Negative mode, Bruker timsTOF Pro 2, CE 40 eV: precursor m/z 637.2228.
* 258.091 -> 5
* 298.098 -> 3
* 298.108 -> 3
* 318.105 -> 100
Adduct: [2M-H]-
Formula: C13H16F3N3O3
Precursor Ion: C26H31F6N6O6-
